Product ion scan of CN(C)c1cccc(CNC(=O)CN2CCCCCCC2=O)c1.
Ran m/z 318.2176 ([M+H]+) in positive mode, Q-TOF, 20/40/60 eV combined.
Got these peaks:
168.1026  1.00 = C9H14NO2+,
140.1076  0.62 = C8H14NO+,
112.1127  0.34 = C7H14N+,
96.0813  0.06 = C6H10N+,
134.0968  0.05 = C9H12N+,
318.2178  0.03 = C18H28N3O2+,
83.0856  0.03 = C6H11+,
81.0700  0.02 = C6H9+
